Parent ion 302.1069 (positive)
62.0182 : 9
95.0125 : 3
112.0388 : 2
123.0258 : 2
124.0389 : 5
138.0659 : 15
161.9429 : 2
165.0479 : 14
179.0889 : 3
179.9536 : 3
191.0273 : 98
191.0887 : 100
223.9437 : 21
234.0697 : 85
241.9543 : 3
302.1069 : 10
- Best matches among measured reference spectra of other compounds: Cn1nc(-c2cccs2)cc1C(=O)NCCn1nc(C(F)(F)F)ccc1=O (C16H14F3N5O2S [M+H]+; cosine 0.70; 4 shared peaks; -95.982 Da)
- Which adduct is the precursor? [M+H]+
- Possible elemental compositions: C14H15N5OS (-0.4 ppm), C10H18ClF2N3O3 (-2.8 ppm), C9H15F4N5S (+4.0 ppm); 19 CHNOPSFCl formulas within 5 ppm
- Top-ranked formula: C14H15N5OS
- Assign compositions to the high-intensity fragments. 234.0697 C11H12N3OS+; 191.0273 C9H7N2OS+; 138.0659 C6H8N3O+
- Resolved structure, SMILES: Cc1nc(-n2cccc2)sc1C(=O)NCCn1cccn1
- Record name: 4-methyl-N-[2-(1H-pyrazol-1-yl)ethyl]-2-(1H-pyrrol-1-yl)-1,3-thiazole-5-carboxamide
- MS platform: Orbitrap ID-X
- Collision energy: 20% (normalized)
